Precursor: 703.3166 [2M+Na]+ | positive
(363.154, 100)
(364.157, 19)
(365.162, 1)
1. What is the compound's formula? C17H20N6O2
2. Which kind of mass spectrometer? Bruker timsTOF Pro 2
3. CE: 20 eV
4. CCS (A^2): 269.1
